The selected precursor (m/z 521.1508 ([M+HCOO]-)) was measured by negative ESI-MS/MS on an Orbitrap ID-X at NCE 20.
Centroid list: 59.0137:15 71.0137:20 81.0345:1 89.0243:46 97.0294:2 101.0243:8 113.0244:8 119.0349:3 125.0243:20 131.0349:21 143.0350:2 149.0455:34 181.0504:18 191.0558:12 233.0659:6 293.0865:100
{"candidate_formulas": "C20H28O13 (-0.8 ppm), C14H29N4O12P (+1.3 ppm), C25H30ClO5P (+1.4 ppm), C30H24ClF3 (+1.5 ppm), C19H27Cl2FN6O3 (+4.3 ppm); 175 CHNOPSFCl formulas within 5 ppm", "formula": "C20H28O13", "fragments": "293.0865 C11H17O9-; 149.0455 C5H9O5-; 131.0349 C5H7O4-; 89.0243 C3H5O3-; 71.0137 C3H3O2-", "class": "Organic oxygen compounds > Organooxygen compounds > Carbohydrates and carbohydrate conjugates", "smiles": "OC1C(O)COC(OCC2OC(Oc3cc(OC)ccc3C(=O)OC)C(O)C(O)C2O)C1O", "name": "Primeverin"}
